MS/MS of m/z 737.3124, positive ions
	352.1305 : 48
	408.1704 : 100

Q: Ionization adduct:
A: [2M+H]+
Q: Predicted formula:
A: C21H21FN2O3
Q: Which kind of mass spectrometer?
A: Bruker timsTOF Pro 2
Q: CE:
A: stepped 20/40 eV
Q: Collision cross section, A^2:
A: 262.0
